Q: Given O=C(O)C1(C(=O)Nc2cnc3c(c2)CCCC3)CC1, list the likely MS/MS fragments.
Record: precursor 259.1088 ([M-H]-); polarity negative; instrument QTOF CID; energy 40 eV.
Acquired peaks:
M/Z | Abundance (%) | ion
---: | ---: | ---:
119.061 | 8 | C7H7N2-
147.093 | 100 | C9H11N2-
215.120 | 28 | C13H15N2O-
CCS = 167.2
